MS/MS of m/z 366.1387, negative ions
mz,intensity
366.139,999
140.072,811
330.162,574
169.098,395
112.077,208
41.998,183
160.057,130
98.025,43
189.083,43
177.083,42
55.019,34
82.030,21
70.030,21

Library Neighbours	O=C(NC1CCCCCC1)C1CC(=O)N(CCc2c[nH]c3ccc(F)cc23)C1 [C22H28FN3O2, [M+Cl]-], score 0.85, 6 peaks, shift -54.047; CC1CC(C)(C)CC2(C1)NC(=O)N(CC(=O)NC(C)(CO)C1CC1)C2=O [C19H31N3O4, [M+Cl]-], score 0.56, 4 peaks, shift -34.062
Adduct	[M+Cl]-
Neutral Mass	331.1696
Formula	C18H22FN3O2
Diagnostic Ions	41.998 = cyanate
Smiles	CC(C)NC(=O)C1CC(=O)N(CCc2c[nH]c3ccc(F)cc23)C1
Instrument	Orbitrap ID-X, MSn scans merged into one pseudo-MS2
Collision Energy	stepped or merged NCE 15/20/40/60
